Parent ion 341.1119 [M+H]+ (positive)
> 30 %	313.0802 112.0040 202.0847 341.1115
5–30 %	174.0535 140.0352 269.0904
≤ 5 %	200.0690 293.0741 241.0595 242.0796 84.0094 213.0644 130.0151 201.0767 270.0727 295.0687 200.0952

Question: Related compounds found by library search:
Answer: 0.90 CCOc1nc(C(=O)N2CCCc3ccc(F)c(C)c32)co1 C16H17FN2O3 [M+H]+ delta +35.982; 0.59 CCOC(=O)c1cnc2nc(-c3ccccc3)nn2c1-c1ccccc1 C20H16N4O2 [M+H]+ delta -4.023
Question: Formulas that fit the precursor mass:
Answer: C16H15F3N2O3 (+3.4 ppm), C11H14ClFN10 (-8.6 ppm), C9H20F4N4OS2 (+9.3 ppm); 88 CHNOPSFCl formulas within 10 ppm
Question: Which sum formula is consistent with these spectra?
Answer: C16H15F3N2O3
Question: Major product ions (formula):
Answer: 313.0802 C14H12F3N2O3+; 202.0847 C10H11F3N+; 112.0040 C4H2NO3+
Question: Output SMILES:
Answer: CCOc1nc(C(=O)N2CCCc3c2cccc3C(F)(F)F)co1
Question: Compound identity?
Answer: 1-(2-ethoxy-1,3-oxazole-4-carbonyl)-5-(trifluoromethyl)-1,2,3,4-tetrahydroquinoline
Question: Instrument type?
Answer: Bruker timsTOF Pro 2
Question: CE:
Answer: stepped 20/40/60 eV
Question: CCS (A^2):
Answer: 172.8
